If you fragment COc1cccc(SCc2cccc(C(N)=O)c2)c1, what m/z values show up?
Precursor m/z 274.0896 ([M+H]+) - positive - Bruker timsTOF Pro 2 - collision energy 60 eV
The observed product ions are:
tall | 77.0385; 79.0544; 89.0388; 90.0465; 91.0540; 106.0658; 134.0604
medium | 65.0381; 78.0339; 92.0614; 104.0494; 118.0408; 121.0111; 135.0470; 137.0063; 141.0722; 152.0644; 165.0715
